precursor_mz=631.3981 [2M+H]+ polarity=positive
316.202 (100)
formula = C18H25N3O2
fragments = 316.202 C18H26N3O2+
instrument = Bruker timsTOF Pro 2
collision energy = 20 eV
ccs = 251.8
